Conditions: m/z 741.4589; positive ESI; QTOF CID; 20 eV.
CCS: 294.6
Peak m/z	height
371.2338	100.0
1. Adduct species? [2M+H]+
2. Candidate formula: C22H30N2O3
3. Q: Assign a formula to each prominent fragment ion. 371.2338 C22H31N2O3+
